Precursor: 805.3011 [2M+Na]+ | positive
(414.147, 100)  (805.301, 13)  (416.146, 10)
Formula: C19H25N3O4S
Instrument: Bruker timsTOF Pro 2
Collision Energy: 20 eV
Ccs: 277.5
